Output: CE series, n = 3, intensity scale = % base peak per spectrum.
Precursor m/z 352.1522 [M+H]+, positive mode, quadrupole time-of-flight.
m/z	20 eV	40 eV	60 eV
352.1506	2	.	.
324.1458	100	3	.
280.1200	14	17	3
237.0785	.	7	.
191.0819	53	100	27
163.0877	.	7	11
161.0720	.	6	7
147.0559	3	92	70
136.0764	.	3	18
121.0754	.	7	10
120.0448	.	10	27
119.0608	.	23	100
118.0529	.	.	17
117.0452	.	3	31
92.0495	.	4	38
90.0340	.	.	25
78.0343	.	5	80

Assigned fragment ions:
191.0819 C10H11N2O2+; 163.0877 C9H11N2O+; 147.0559 C8H7N2O+; 121.0754 C7H9N2+; 120.0448 C7H6NO+; 119.0608 C7H7N2+; 118.0529 C7H6N2+; 117.0452 C7H5N2+
Top-ranked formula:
C17H17N7O2
What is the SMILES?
O=C(Nc1cccc(-n2cnnn2)c1)c1ccc(N2CCOCC2)nc1
